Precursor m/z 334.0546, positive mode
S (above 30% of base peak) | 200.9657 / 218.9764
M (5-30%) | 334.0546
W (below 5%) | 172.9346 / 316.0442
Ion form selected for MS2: [M+H]+. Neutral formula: C15H16BrN3O. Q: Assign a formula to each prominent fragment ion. 200.9657 C6H6BrN2O+. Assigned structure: c1(NC(=O)c2nn(CC)cc2Br)ccc2c(c1)CCC2. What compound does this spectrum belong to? 4-bromo-N-(2,3-dihydro-1H-inden-5-yl)-1-ethyl-1H-pyrazole-3-carboxamide. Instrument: Orbitrap ID-X. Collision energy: NCE 30.
